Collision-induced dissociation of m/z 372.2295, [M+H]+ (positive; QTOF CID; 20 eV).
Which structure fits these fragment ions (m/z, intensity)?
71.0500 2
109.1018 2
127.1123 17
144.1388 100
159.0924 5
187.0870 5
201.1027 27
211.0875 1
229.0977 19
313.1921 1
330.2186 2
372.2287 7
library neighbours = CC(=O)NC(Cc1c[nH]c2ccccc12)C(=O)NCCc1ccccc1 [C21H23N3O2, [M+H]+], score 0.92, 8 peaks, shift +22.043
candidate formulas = C15H35Cl2N5O (+1.0 ppm), C16H32F3N3OS (+1.1 ppm), C19H26FN7 (-3.1 ppm), C21H29N3O3 (+3.6 ppm); 41 CHNOPSFCl formulas within 10 ppm
formula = C21H29N3O3
precursor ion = C21H30N3O3+
fragments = 229.0977 C13H13N2O2+; 201.1027 C12H13N2O+; 187.0870 C11H11N2O+; 159.0924 C10H11N2+; 144.1388 C8H18NO+; 127.1123 C8H15O+
rdbe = 9
groups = amide; benzene ring; indole
name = 2-acetamido-3-(1H-indol-3-yl)-N-[4-(oxolan-2-yl)butan-2-yl]propanamide
smiles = CC(=O)NC(Cc1c[nH]c2ccccc12)C(=O)NC(C)CCC1CCCO1
